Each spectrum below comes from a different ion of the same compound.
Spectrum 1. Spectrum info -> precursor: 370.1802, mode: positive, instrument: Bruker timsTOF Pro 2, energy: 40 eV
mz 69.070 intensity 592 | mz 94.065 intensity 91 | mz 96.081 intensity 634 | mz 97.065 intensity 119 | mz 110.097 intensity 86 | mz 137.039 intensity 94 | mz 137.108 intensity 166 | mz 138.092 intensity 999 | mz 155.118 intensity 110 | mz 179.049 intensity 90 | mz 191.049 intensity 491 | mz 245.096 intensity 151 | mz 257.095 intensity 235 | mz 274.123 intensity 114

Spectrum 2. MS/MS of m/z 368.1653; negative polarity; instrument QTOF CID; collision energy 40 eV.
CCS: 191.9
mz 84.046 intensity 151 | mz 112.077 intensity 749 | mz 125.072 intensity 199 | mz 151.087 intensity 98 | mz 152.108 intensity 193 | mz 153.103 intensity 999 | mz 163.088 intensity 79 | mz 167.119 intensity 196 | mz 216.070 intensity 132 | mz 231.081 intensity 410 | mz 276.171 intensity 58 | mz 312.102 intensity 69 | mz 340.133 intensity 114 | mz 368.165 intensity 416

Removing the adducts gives 369.1729 from 370.1802 as [M+H]+, 369.1726 from 368.1653 as [M-H]-.
formula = C17H27N3O4S
fragments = from the [M+H]+ precursor, 257.095 C11H17N2O3S+; 138.092 C8H12NO+; 137.108 C8H13N2+; 96.081 C6H10N+; 69.070 C5H9+
smiles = O=C1CCC(NS(=O)(=O)C2CN(C(=O)C3CCCC3)C2)C2(CCC2)N1
